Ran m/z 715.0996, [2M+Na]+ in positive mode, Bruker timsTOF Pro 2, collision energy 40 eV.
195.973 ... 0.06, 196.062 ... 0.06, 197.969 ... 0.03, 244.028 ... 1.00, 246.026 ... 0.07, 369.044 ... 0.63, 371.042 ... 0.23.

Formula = C17H15ClN2O2S
Precursor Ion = C34H30Cl2N4NaO4S2+
